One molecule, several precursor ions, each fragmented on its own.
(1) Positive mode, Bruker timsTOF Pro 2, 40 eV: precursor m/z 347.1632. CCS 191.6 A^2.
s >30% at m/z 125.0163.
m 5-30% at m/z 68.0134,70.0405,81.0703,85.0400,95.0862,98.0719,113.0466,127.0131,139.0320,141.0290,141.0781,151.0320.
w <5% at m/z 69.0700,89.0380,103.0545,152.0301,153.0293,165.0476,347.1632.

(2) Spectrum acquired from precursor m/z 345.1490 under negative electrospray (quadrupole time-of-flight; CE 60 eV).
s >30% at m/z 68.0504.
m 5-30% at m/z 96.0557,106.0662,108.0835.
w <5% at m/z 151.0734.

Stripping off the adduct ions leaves 346.1559 from 347.1632 as [M+H]+; 346.1563 from 345.1490 as [M-H]-.
formula: C18H23ClN4O
fragments: from the [M+H]+ precursor, 141.0781 C5H9N4O+, 139.0320 C8H8Cl+, 125.0163 C7H6Cl+, 98.0719 C4H8N3+, 70.0405 C2H4N3+
smiles: CCn1nncc1C(=O)NC(c1cccc(Cl)c1)C1CCCCC1
